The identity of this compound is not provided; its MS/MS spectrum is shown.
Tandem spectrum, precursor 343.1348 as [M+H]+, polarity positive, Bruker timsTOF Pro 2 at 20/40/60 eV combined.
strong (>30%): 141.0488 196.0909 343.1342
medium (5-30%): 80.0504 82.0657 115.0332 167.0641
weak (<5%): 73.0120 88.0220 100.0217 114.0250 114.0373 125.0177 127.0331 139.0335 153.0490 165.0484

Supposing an [M+H]+ ion, M works out to 343.1348 - 1.0073 = 342.1275 Da.
Of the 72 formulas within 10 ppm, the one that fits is C16H18N6OS (+3.6 ppm, RDBE 11).
Here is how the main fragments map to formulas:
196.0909 C9H14N3S+, loss of C7H5N3O
141.0488 C6H9N2S+, loss of C10H10N4O
115.0332 C4H7N2S+, loss of C12H12N4O
82.0657 C5H8N+, loss of C11H11N5OS
80.0504 C5H6N+, loss of C11H13N5OS
Record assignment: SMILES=Cc1csc(N2CCN(Cc3nc(-c4cccnc4)no3)CC2)n1; formula=C16H18N6OS
